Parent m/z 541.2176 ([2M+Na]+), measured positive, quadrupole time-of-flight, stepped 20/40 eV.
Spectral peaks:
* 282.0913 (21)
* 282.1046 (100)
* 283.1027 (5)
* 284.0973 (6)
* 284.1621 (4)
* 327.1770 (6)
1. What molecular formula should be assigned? C14H17N3S
2. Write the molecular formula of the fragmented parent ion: C28H34N6NaS2+
3. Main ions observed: 282.1046 C14H17N3NaS+
